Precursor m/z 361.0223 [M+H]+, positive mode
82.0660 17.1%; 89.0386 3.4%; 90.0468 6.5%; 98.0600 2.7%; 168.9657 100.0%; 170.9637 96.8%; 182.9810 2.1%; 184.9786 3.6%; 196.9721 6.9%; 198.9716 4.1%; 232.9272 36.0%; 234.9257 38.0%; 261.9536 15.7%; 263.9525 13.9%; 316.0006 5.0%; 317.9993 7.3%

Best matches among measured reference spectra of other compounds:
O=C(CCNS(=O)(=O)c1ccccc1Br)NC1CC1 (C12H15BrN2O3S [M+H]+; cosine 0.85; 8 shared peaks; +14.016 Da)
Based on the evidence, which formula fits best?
C13H17BrN2O3S
Formula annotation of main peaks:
261.9536 C8H9BrNO2S+; 232.9272 C7H6BrO2S+; 168.9657 C7H6Br+; 90.0468 C7H6+; 82.0660 C5H8N+
Give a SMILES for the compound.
O=C(N)C1CCN(S(=O)(=O)c2cc(Br)ccc2C)CC1
Common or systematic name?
1-(5-bromo-2-methylbenzenesulfonyl)piperidine-4-carboxamide
Instrument:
Bruker timsTOF Pro 2
Which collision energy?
40 eV
CCS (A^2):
168.6
